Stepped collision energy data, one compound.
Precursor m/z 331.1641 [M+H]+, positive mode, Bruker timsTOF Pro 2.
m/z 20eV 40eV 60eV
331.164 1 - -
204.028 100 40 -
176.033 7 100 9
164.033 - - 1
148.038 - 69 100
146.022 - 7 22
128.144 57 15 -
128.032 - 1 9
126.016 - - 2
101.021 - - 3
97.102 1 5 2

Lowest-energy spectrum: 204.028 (C8H5F3NO2+) on top. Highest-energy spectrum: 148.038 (C6H5F3N+) on top.
Assign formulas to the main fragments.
204.028 C8H5F3NO2+, 176.033 C7H5F3NO+, 148.038 C6H5F3N+, 146.022 C6H3F3N+, 128.144 C8H18N+
What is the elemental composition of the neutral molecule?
C16H21F3N2O2
Structure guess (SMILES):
CC1CCC(N(C)C(=O)Cn2cc(C(F)(F)F)ccc2=O)CC1
